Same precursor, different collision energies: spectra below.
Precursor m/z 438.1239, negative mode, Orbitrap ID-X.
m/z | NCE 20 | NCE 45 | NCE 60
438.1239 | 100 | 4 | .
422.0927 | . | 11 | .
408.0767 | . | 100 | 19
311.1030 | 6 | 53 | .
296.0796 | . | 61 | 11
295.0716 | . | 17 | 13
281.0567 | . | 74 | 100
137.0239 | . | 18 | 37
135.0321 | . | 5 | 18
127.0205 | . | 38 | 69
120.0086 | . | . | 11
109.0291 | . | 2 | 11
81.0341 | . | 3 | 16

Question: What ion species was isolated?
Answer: [M-H]-
Question: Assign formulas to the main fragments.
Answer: 422.0927 C20H16N5O4S-, 408.0767 C19H14N5O4S-
Question: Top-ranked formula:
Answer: C21H21N5O4S
Question: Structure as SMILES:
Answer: CCc1nnc2sc(-c3ccc(NC(=O)c4cc(OC)c(OC)c(OC)c4)cc3)nn12
